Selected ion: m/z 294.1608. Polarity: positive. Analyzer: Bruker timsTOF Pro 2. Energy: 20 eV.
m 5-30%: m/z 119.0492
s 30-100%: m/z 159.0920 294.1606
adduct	[M+H]+
formula	C18H19N3O
groups	amide, benzene ring, imidazole
smiles	CC(C)(NC(=O)c1ccccc1C)c1nc2ccccc2[nH]1
name	N-[2-(1H-1,3-benzodiazol-2-yl)propan-2-yl]-2-methylbenzamide
